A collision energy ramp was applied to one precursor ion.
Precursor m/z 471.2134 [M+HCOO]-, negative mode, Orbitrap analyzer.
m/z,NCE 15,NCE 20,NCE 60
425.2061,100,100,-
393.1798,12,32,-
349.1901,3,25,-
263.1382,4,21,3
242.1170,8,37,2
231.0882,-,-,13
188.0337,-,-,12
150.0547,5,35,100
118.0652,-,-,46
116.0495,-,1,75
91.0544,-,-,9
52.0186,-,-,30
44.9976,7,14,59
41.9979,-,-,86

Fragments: 188.0337 C10H6NO3-; 150.0547 C8H8NO2-; 118.0652 C8H8N-; 116.0495 C8H6N-; 52.0186 C3H2N-; 44.9976 CHO2-; 41.9979 CNO-
Formula: C24H30N2O5
Smiles: COC(=O)C(Cc1ccccc1)NC(=O)C(CC(C)C)NC(=O)c1ccc(OC)cc1
